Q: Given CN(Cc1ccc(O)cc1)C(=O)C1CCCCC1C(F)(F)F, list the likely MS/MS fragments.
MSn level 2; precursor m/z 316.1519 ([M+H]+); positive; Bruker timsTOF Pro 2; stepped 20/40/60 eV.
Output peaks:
strong (>30%): 210.1108 107.0494
medium (5-30%): 190.1045 77.0387
weak (<5%): 316.1527 79.0543
